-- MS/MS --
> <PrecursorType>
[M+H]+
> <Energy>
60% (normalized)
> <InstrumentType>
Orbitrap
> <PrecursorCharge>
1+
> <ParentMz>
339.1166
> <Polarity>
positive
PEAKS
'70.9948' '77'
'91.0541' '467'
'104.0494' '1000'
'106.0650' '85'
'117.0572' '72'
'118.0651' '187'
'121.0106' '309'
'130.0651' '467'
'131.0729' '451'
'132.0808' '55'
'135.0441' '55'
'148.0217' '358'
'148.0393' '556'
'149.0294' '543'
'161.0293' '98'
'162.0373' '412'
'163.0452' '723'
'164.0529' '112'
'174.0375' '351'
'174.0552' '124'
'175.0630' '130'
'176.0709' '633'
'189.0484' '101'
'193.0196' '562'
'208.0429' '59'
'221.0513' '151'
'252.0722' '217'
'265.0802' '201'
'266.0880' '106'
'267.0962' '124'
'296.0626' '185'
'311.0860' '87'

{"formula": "C19H18N2O2S", "rdbe": "12", "smiles": "CCOC(=O)c1ccc(N(C)c2csc(-c3ccccc3)n2)cc1", "name": "Neuropathiazol"}
